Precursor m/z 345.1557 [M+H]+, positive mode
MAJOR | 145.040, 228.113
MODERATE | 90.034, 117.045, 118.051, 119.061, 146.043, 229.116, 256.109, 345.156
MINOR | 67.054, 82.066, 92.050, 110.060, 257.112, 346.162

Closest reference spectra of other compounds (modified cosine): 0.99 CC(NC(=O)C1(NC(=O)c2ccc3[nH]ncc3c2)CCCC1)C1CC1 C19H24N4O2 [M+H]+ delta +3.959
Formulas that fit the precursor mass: C17H20N4O4 (-0.1 ppm), C10H26ClN6O3P (-2.4 ppm), C14H21FN4O5 (-3.4 ppm), C12H29ClN4OS2 (+3.8 ppm), C15H25N2O5P (-4.9 ppm); 61 CHNOPSFCl formulas within 10 ppm
State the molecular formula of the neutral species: C17H20N4O4
Formula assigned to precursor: C17H21N4O4+
Fragment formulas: 256.109 C14H14N3O2+; 228.113 C13H14N3O+; 145.040 C8H5N2O+; 119.061 C7H7N2+; 117.045 C7H5N2+; 90.034 C6H4N+; 67.054 C5H7+
Tentative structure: COC(=O)CNC(=O)C1(NC(=O)c2ccc3[nH]ncc3c2)CCCC1
MS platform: Bruker timsTOF Pro 2
Which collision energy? 20/40/60 eV combined
Collision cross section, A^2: 198.2
